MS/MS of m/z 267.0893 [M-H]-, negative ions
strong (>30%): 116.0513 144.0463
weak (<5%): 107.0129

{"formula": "C14H12N4O2", "precursor_ion": "C14H11N4O2-", "smiles": "Cn1cc(NC(=O)c2cc(O)nc3ccccc23)cn1", "instrument": "Bruker timsTOF Pro 2", "collision_energy": "40 eV", "ccs": "164.1"}
